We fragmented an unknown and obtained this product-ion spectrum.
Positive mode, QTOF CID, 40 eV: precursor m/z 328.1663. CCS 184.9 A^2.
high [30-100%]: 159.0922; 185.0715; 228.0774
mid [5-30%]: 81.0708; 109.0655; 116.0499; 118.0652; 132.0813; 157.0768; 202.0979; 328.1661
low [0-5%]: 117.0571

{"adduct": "[M+H]+", "neutral_mass": "327.1583", "fragments": "228.0774 C12H10N3O2+, 202.0979 C11H12N3O+, 185.0715 C11H9N2O+, 159.0922 C10H11N2+, 81.0708 C6H9+", "formula": "C18H21N3O3", "groups": "carboxylic acid, amide, benzene ring, pyrazole", "smiles": "Cn1nc(-c2ccccc2)cc1C(=O)NC1CCCCC1C(=O)O"}
